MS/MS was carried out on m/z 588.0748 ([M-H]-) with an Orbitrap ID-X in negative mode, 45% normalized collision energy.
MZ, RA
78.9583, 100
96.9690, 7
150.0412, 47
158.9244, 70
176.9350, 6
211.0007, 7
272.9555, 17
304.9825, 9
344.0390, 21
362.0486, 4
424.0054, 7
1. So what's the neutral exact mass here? 589.0822
2. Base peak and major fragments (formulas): 211.0007 C5H8O7P-, 96.9690 H2O4P-
3. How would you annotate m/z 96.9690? H2O4P-
4. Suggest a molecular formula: C16H25N5O15P2
5. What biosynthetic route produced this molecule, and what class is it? Carbohydrates / Nucleosides / Purine nucleos(t)ides
6. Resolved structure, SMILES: CC1OC(OP(=O)(O)OP(=O)(O)OCC2OC(n3cnc4c(=O)nc(N)[nH]c43)C(O)C2O)C(O)C(O)C1O
7. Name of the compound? GDP-L-fucose
